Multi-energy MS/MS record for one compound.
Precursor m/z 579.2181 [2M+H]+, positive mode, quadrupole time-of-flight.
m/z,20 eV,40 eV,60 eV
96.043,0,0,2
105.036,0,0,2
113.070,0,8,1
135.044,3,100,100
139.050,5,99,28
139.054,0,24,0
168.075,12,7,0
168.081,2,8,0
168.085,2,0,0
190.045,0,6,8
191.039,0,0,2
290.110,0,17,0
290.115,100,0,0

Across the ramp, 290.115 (C14H16N3O4+) is the base peak at the low end and 135.044 (C8H7O2+) at the high end.
Major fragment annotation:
290.115 C14H16N3O4+, 168.075 C7H10N3O2+, 139.050 C6H7N2O2+, 135.044 C8H7O2+
Provide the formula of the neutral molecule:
C14H15N3O4
Translate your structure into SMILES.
Cc1cc(CNC(=O)NCc2ccc3c(c2)OCO3)on1
